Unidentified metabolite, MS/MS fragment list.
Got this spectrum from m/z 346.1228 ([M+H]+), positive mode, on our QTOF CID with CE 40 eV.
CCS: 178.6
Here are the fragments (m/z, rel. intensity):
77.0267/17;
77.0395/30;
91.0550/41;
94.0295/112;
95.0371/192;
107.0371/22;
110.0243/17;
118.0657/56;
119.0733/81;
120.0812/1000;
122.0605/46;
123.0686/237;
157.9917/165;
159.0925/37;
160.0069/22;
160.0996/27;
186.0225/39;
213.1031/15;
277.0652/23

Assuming [M+H]+, subtracting the adduct gives 346.1228 - 1.0073 = 345.1155 Da for the neutral.
Of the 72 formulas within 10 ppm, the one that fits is C17H19N3O3S (+2.4 ppm, RDBE 10).
Here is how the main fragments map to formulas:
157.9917 C5H4NO3S+, loss of C12H16N2
123.0686 C7H9NO+, loss of C10H11N2O2S
120.0812 C8H10N+, loss of C9H10N2O3S
119.0733 C8H9N+, loss of C9H11N2O3S
118.0657 C8H8N+, loss of C9H12N2O3S
95.0371 C5H5NO+, loss of C12H15N2O2S
94.0295 C5H4NO+, loss of C12H16N2O2S
Explained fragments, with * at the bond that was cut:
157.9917 *Oc1ccc(S(*)(=O)=O)cn1
123.0686 *c1ccc(OCC)nc1
120.0812 *CN(*)c1cccc(C)c1
119.0733 *CN(*)c1cccc(C)c1
Candidate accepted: C(CC#N)N(c1cccc(C)c1)S(=O)(=O)c1ccc(OCC)nc1, C17H19N3O3S.
